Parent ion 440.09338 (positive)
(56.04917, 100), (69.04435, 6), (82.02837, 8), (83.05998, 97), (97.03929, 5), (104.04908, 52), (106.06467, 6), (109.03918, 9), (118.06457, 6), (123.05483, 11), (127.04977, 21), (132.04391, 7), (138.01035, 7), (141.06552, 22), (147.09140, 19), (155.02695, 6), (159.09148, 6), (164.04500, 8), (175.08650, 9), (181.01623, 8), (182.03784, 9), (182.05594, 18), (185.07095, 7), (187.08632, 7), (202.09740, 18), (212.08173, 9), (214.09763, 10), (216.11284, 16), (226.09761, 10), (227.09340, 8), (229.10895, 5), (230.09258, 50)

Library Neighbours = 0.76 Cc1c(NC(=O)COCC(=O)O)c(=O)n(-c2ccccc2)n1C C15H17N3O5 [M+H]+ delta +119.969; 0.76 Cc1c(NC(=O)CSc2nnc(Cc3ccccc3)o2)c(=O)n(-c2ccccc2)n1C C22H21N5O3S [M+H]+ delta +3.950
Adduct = [M+H]+
Candidate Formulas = C21H18ClN5O2S (-2.0 ppm), C16H15F2N7O4S (-3.0 ppm), C15H22NO12P (-4.2 ppm), C13H25Cl2FN3O6P (+4.3 ppm); 134 CHNOPSFCl formulas within 5 ppm
Formula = C21H18ClN5O2S
Fragments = 216.11284 C12H14N3O+; 214.09763 C12H12N3O+; 212.08173 C12H10N3O+; 182.03784 C7H8N3OS+; 147.09140 C9H11N2+; 109.03918 C5H5N2O+; 104.04908 C7H6N+; 83.05998 C4H7N2+
Smiles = Cc1c(N=C2SCC(=O)N2N=Cc2ccccc2Cl)c(=O)n(-c2ccccc2)n1C
Instrument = Orbitrap ID-X
Collision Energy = 60% (normalized)
